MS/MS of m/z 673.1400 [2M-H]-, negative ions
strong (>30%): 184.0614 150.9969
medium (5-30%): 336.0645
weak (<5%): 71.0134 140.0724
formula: C14H15N3O5S
precursor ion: C28H29N6O10S2-
rdbe: 9
smiles: n1cn(CCC(=O)N2CCOCC2C(=O)O)c(=O)c2ccsc12
instrument: Bruker timsTOF Pro 2
collision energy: 40 eV
ccs: 241.3
